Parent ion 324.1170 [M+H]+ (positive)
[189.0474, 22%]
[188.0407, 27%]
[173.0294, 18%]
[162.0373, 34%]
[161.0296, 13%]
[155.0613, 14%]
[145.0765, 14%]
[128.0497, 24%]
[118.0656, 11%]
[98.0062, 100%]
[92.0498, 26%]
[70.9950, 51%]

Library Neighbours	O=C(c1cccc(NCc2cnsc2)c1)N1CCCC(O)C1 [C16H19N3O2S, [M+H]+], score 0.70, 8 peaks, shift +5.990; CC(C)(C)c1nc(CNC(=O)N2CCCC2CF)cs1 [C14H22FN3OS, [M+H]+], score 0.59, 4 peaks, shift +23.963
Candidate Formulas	C18H17N3OS (+1.5 ppm), C23H14FN (-4.0 ppm), C12H19ClF5NO (+6.8 ppm), C15H21N3OS2 (-8.9 ppm); 54 CHNOPSFCl formulas within 10 ppm
Formula	C18H17N3OS
Smiles	c1nc(CNc2cccc(C(=O)N(C)c3ccccc3)c2)cs1
Instrument	Bruker timsTOF Pro 2
Collision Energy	60 eV
Ccs	174.1
